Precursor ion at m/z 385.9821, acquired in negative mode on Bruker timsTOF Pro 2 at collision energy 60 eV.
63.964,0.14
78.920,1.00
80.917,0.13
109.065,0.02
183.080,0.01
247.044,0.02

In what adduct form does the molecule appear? [M-H]-. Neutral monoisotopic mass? 386.9888. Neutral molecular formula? C13H14BrN3O4S. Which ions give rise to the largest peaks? 78.920 Br-; 63.964 O2S-. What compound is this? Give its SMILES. O=C(O)c1ccc(Br)c(S(=O)(=O)Nc2c(C)nn(C)c2C)c1.
